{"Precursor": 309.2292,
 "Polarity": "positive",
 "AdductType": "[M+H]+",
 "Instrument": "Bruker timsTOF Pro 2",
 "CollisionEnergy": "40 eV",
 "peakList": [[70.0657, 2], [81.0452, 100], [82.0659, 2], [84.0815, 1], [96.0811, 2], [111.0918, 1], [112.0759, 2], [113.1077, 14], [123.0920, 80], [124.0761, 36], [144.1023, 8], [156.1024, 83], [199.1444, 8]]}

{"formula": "C16H28N4O2", "smiles": "COCCC(=O)N1CCCN(Cc2nccn2C(C)C)CC1"}
